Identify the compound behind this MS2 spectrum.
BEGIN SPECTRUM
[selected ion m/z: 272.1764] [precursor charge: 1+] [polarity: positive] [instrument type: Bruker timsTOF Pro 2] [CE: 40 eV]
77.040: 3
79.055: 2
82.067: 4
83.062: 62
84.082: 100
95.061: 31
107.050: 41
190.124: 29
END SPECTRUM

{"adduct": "[M+H]+", "neutral_mass": "271.1685", "precursor_ion": "C16H22N3O+", "fragments": "190.124 C12H16NO+; 107.050 C7H7O+; 95.061 C5H7N2+; 84.082 C5H10N+; 83.062 C4H7N2+", "diagnostic_ions": "77.040 = phenyl", "formula": "C16H21N3O", "rdbe": "8", "groups": "tertiary amine; benzene ring; imidazole", "smiles": "c1(CN2Cc3ccccc3OC(C)(C)C2)cncn1C"}
